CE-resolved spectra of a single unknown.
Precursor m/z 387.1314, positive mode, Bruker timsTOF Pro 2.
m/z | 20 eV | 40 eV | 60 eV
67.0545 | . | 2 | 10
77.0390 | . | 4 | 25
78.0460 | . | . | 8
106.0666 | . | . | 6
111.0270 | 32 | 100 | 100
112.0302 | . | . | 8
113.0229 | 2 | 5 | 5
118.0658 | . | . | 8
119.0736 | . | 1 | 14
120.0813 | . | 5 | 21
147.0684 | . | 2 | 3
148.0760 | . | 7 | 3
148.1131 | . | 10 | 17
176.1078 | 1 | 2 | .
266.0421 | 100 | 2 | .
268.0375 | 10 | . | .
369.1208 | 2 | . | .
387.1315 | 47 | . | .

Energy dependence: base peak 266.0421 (C11H12N3OS2+) at low CE -> 111.0270 (C6H7S+) at high CE.
Adduct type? [M+H]+. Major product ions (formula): 266.0421 C11H12N3OS2+; 148.1131 C10H14N+; 120.0813 C8H10N+; 119.0736 C8H9N+; 111.0270 C6H7S+; 77.0390 C6H5+. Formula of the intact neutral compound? C19H22N4OS2. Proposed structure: CCc1ccc(NC(=O)C(C)Sc2nncn2CCc2cccs2)cc1.
